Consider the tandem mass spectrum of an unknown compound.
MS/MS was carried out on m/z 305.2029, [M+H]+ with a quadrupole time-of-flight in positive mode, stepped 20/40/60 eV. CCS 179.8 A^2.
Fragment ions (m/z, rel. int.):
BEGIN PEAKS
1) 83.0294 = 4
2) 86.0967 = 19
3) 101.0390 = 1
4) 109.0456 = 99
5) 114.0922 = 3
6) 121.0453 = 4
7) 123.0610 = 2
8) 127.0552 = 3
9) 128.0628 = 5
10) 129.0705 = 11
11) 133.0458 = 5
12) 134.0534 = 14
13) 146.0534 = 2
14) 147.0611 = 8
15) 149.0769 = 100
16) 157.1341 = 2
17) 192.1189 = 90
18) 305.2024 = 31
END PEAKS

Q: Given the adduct [M+H]+, what is the neutral mass? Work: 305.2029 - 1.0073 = 304.1956 Da.
Note: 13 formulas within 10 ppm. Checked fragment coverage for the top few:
C18H25FN2O +1.7 ppm, 100%
C21H24N2 +5.5 ppm, 11%
C11H22F2N8 +6.8 ppm, 63%
C13H28N4O2S +7.6 ppm, 31%
Result: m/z 114.0922 explained (C6H12NO+, C18H25FN2O); not explained (C11H22F2N8).
In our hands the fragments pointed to C18H25FN2O: +1.7 ppm, RDBE 7.
The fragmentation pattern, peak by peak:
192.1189 C12H15FN+, loss of C6H11NO
149.0769 C10H10F+, loss of C8H16N2O
147.0611 C10H8F+, loss of C8H18N2O
134.0534 C9H7F+, loss of C9H19N2O
133.0458 C9H6F+, loss of C9H20N2O
121.0453 C8H6F+, loss of C10H20N2O
109.0456 C7H6F+, loss of C11H20N2O; fluorobenzyl
86.0967 C5H12N+, loss of C13H14FNO
Bond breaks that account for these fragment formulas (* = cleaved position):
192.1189 *C(C)NC1CC(c2ccc(F)cc2)C1
149.0769 *C1CC(c2ccc(F)cc2)C1
147.0611 *C1CC(c2ccc(F)cc2)C1
134.0534 *CC(C*)c1ccc(F)cc1
Note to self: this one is CC(NC1CC(c2ccc(F)cc2)C1)C(=O)N1CCCCC1, C18H25FN2O.
